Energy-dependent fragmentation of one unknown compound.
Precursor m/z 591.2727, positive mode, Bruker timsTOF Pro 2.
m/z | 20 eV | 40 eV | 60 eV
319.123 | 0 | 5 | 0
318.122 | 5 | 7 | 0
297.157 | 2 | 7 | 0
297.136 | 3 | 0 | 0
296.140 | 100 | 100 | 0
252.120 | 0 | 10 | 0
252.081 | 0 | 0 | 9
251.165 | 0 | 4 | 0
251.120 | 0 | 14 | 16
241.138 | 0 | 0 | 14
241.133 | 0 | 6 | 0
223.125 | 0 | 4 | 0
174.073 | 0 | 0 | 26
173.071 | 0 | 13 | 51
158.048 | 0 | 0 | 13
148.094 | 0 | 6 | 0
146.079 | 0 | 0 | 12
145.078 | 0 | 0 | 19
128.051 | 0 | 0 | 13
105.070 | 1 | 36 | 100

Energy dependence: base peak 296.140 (C17H18N3O2+) at low CE -> 105.070 (C8H9+) at high CE.
Precursor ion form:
[2M+H]+
Determine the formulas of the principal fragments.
296.140 C17H18N3O2+; 173.071 C10H9N2O+; 145.078 C9H9N2+; 105.070 C8H9+
Deduce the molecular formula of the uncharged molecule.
C17H17N3O2
Tentative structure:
Cc1ccc(Cc2noc(-c3noc4c3CCCC4)n2)cc1
